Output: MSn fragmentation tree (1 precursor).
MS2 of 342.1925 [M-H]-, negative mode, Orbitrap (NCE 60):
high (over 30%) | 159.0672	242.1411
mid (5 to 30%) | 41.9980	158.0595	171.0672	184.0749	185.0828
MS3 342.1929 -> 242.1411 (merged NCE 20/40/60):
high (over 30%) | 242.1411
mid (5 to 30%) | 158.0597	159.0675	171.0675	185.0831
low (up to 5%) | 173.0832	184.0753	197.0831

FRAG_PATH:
C18H24N5O2- -(C5H8O2)-> C13H16N5-
formula	C18H25N5O2
smiles	CC(C)(C)OC(=O)N1CCCN(c2cc(-c3ccncc3)[nH]n2)CC1
